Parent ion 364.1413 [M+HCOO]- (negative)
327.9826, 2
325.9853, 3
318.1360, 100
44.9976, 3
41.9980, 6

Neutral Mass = 319.1433
Candidate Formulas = C18H17N5O (-0.7 ppm), C13H17F4N5 (+3.4 ppm), C17H21NO5 (+3.5 ppm), C11H23F2NO7 (-3.6 ppm); 17 CHNOPSFCl formulas within 5 ppm
Formula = C18H17N5O
Fragments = 318.1360 C18H16N5O-, 41.9980 CNO-
Smiles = c1(C)nc2ccccc2n1Cc1nc2ccccc2n1CC(N)=O
Instrument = Orbitrap ID-X
Collision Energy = NCE 15
